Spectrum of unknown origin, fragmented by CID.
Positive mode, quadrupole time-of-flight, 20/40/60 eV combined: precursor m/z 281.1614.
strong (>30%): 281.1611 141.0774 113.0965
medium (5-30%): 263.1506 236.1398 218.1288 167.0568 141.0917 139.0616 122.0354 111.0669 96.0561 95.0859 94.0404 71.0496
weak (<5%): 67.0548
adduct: [M+H]+
formula: C13H20N4O3
smiles: O1CCCC(C(=O)Nc2cnn(CC(N)=O)c2)C1CC
